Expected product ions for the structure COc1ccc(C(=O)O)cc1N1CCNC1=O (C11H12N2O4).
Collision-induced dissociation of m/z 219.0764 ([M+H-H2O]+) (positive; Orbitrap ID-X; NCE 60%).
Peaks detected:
80.0490 <30>
91.0538 <36> = C7H7+
93.0204 <69>
95.0487 <58> = C6H7O+
104.0492 <44> = C7H6N+
105.0569 <71> = C7H7N+
117.0567 <84> = C8H7N+
119.0600 <39> = C7H7N2+
120.0441 <31> = C7H6NO+
120.0682 <35> = C7H8N2+
133.0518 <46> = C8H7NO+
147.0553 <34> = C8H7N2O+
175.0499 <43> = C9H7N2O2+
176.0576 <100> = C9H8N2O2+
